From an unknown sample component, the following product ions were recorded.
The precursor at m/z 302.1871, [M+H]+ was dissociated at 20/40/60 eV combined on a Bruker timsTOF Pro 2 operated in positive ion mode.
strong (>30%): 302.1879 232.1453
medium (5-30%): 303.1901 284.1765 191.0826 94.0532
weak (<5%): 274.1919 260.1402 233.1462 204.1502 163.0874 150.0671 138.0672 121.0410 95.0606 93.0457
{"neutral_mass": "301.1790", "fragments": "232.1453 C13H18N3O+, 191.0826 C10H11N2O2+, 94.0532 C5H6N2+", "formula": "C17H23N3O2", "rdbe": "8", "smiles": "CC(C)C(=O)Nc1cc(C(=O)N2CCCC2C2CC2)ccn1"}
